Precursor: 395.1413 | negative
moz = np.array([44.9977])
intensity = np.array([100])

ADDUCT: [M+HCOO]-
FORMULA: C21H19FN2O2
RDBE: 13
SMILES: Cc1cc(C(=O)N2CCC(O)(c3ccc(F)cc3)C2)c2ccccc2n1
INSTRUMENT: Orbitrap ID-X
COLLISION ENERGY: NCE 20%
